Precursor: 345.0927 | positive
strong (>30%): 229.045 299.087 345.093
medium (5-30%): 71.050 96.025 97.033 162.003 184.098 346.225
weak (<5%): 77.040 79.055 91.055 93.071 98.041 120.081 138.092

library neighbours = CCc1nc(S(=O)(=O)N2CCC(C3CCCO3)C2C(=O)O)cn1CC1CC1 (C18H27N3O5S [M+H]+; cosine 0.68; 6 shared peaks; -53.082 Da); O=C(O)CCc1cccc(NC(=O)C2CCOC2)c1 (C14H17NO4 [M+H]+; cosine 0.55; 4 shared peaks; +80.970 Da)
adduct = [M+H]+
formula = C14H17FN2O5S
fragments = 299.087 C13H16FN2O3S+; 229.045 C9H10FN2O2S+; 71.050 C4H7O+
smiles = O=C(O)C1C(C2CCCO2)CCN1S(=O)(=O)c1cncc(F)c1
instrument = Bruker timsTOF Pro 2
collision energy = stepped 20/40/60 eV
ccs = 175.1
